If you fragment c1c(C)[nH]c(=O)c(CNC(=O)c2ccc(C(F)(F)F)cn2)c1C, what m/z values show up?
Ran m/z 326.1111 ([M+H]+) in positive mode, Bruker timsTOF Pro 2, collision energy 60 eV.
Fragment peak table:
mz:80.0493 int:10 "C5H6N+"
mz:92.0498 int:14 "C6H6N+"
mz:93.0576 int:72 "C6H7N+"
mz:106.0655 int:13 "C7H8N+"
mz:107.0730 int:14 "C7H9N+"
mz:108.0811 int:100 "C7H10N+"
mz:136.0761 int:98 "C8H10NO+"
Collision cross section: 172.1
